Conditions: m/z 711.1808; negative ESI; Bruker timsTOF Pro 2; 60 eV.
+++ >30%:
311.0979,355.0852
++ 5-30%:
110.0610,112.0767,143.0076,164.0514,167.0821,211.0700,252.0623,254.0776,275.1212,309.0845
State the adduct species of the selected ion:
[2M-H]-
Monoisotopic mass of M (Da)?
356.0939
Neutral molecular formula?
C16H18ClFN2O4
Determine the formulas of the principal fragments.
167.0821 C8H11N2O2-, 164.0514 C9H7FNO-, 112.0767 C6H10NO-, 110.0610 C6H8NO-
SMILES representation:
CNC(=O)C1CCC(C(=O)O)N(C(=O)c2cc(C)c(F)cc2Cl)C1
